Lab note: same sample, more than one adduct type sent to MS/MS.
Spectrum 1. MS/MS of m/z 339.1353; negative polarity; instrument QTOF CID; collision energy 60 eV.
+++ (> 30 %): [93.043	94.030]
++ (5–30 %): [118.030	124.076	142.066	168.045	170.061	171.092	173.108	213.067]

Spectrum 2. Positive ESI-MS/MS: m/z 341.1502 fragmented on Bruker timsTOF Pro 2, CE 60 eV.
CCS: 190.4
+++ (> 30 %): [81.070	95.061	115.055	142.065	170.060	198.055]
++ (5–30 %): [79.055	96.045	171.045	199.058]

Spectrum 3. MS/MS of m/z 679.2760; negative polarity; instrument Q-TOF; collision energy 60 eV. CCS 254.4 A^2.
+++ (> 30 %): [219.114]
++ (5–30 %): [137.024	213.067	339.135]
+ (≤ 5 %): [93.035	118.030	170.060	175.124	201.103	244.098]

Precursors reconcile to 340.1426 from 339.1353 as [M-H]-, 340.1429 from 341.1502 as [M+H]+, 340.1416 from 679.2760 as [2M-H]-.
1. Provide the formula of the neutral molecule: C19H20N2O4
2. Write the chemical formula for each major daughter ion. from the [M-H]- precursor, 170.061 C11H8NO-; 168.045 C11H6NO-; 142.066 C10H8N-; 118.030 C7H4NO-; 94.030 C5H4NO-
3. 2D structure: O=C(NC1CCC(C(=O)O)CC1)c1ccccc1Oc1cccnc1
